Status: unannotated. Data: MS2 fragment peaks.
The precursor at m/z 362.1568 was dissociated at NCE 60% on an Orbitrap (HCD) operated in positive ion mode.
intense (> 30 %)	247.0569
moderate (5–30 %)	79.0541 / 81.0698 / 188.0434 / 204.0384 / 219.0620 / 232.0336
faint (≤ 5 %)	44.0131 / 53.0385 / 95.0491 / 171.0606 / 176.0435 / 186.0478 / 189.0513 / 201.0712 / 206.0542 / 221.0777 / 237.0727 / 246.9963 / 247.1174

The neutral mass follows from [M+H]+ as 362.1568 - 1.0073 = 361.1495 Da.
How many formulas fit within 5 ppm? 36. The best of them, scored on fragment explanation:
C15H19N7O4 -0.9 ppm, 97%
C20H21F2NO3 +1.6 ppm, 100%
C14H23N3O8 +2.8 ppm, 100%
Fragments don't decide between C20H21F2NO3 and C14H23N3O8 here. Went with C20H21F2NO3 (+1.6 ppm, RDBE 10).
Fragment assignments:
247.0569 C14H9F2O2+, loss of C6H13NO
232.0336 C13H6F2O2+, loss of C7H16NO
219.0620 C13H9F2O+, loss of C7H13NO2
204.0384 C12H6F2O+, loss of C8H16NO2
188.0434 C12H6F2+, loss of C8H16NO3
176.0435 C11H6F2+, loss of C9H16NO3
81.0698 C6H9+, loss of C14H13F2NO3
79.0541 C6H7+, loss of C14H15F2NO3
Final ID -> COc1ccc(-c2ccc(C(=O)NCCC3(O)CCC3)c(F)c2)c(F)c1 | C20H21F2NO3
